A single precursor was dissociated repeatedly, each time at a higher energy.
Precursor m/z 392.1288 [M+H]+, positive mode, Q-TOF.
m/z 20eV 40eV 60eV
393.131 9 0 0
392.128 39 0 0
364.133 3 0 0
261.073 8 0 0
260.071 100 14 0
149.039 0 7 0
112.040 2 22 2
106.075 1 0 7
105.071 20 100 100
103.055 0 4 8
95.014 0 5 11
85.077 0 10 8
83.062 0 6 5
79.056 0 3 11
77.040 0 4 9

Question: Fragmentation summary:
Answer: 112.040 C5H6NO2+, 105.071 C8H9+, 95.014 C5H3O2+, 79.056 C6H7+
Question: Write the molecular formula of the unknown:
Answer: C18H21N3O5S
Question: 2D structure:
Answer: Cc1ccc(CC(=O)N2CCN(S(=O)(=O)c3ccc(C(N)=O)o3)CC2)cc1
